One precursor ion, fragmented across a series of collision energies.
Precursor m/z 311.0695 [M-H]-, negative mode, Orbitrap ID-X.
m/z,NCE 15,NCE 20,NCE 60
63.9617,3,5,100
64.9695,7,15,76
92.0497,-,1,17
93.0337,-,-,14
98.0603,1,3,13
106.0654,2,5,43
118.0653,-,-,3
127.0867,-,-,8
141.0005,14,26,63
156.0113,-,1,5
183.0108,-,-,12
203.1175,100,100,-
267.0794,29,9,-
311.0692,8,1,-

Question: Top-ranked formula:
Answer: C13H16N2O5S
Question: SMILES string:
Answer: CNC(=O)C1CCCN1S(=O)(=O)c1ccccc1C(=O)O
